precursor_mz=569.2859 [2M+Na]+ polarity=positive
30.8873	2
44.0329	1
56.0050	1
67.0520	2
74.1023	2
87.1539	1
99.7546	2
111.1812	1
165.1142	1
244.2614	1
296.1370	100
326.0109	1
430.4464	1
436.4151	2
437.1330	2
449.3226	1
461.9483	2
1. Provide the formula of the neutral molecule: C15H19N3O2
2. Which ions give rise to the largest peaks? 296.1370 C15H19N3NaO2+
3. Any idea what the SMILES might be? Cc1cc(C(=O)N2CCCC2(C)CO)c2n[nH]cc2c1
4. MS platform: Bruker timsTOF Pro 2
5. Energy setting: 20 eV
6. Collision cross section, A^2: 238.6
